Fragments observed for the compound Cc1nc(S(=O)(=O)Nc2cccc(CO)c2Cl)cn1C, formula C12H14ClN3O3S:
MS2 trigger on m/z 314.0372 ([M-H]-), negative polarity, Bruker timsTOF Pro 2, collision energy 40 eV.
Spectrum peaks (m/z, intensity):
95.062/105,118.029/429,125.003/37,141.045/77,143.062/53,155.014/999,159.023/39,168.057/47,169.065/98,170.072/47,181.064/45,182.073/483,198.067/138,199.075/86,205.041/43,233.027/396,244.979/37,248.050/31,284.027/331,314.037/334
Ion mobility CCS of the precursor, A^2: 173.7
